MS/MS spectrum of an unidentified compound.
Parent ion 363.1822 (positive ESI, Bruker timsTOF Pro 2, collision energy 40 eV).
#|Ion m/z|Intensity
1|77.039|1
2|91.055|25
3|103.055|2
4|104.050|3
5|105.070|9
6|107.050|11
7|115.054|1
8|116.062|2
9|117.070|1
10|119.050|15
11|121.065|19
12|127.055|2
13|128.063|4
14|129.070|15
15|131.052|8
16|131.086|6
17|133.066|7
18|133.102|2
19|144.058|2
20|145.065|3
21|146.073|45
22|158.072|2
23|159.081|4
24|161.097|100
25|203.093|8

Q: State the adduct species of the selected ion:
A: [M+H]+
Q: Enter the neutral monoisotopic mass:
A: 362.1743
Q: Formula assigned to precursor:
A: C21H23N4O2+
Q: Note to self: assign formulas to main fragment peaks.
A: 161.097 C11H13O+; 146.073 C8H8N3+; 129.070 C10H9+; 121.065 C8H9O+; 119.050 C8H7O+; 107.050 C7H7O+; 105.070 C8H9+; 91.055 C7H7+
Q: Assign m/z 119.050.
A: C8H7O+
Q: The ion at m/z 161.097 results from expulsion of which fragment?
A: C10H10N4O
Q: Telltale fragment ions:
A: 91.055 = benzyl/tropylium
Q: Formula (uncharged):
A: C21H22N4O2
Q: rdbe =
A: 13
Q: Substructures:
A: amide, methoxy, benzene ring
Q: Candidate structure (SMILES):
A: COc1ccc(C(NC(=O)Cn2cnc(-c3ccccc3)n2)C2CC2)cc1
